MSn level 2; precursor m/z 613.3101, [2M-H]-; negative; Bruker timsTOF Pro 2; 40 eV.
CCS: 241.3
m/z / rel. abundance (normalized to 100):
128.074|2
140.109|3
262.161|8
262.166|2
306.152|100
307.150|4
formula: C17H22FNO3
precursor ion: C34H43F2N2O6-
name: 1-[4-(2-fluorophenyl)-2-methylbutanoyl]piperidine-3-carboxylic acid
smiles: CC(CCc1ccccc1F)C(=O)N1CCCC(C(=O)O)C1
